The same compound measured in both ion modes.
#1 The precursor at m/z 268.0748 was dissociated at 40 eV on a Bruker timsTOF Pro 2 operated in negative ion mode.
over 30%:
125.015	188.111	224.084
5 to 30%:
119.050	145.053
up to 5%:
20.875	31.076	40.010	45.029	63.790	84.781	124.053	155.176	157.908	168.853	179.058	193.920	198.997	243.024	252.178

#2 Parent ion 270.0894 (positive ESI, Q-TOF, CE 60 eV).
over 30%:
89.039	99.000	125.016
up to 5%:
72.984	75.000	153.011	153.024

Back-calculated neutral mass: 269.0821 from 268.0748 as [M-H]-; 269.0821 from 270.0894 as [M+H]+.
- What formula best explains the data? C13H16ClNO3
- What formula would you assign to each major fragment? from the [M+H]+ precursor, 153.011 C8H6ClO+; 125.016 C7H6Cl+; 89.039 C7H5+
- Inferred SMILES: Cc1cc(Cl)cc(C(=O)NC(C(=O)O)C(C)C)c1
